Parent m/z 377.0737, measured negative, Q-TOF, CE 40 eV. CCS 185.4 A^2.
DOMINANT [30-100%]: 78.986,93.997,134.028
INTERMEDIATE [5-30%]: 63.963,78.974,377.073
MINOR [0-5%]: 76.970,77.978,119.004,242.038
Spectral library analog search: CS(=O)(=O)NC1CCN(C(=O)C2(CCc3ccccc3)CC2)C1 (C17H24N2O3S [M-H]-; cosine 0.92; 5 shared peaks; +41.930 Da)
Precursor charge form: [M-H]-
Neutral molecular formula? C18H19ClN2O3S
Parent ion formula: C18H18ClN2O3S-
Going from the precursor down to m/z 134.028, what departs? C14H10ClNO
Calc. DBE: 10
Does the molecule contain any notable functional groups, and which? amide; sulfonamide; benzene ring; pyrrolidine; aryl chloride
Structure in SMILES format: CS(=O)(=O)NC1CCN(C(=O)c2cc(-c3ccccc3)ccc2Cl)C1
